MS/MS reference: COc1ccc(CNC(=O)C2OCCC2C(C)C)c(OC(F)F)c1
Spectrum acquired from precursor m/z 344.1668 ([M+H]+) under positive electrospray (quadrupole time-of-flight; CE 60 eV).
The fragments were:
- DOMINANT [> 30 %]: 139.0560 / 137.0604 / 109.0454 [C7H6F+]
- INTERMEDIATE [5–30 %]: 96.0374 / 91.0547 [C7H7+] / 95.0298 / 109.0650 [C7H9O+] / 83.0301 / 83.0863 [C6H11+]
- MINOR [≤ 5 %]: 124.0324 [C7H5FO+] / 77.0395 / 187.0572 [C9H9F2O2+]
CCS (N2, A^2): 174.4
